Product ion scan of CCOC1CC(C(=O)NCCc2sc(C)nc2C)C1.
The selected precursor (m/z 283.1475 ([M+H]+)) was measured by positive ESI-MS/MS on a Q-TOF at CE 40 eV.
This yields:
>30%: 99.027,140.053 [C7H10NS+]
5-30%: 65.039 [C5H5+],127.046 [C6H9NS+],142.050,157.080 [C7H13N2S+]
<5%: 97.011 [C5H5S+],126.038 [C6H8NS+],211.090 [C10H15N2OS+]
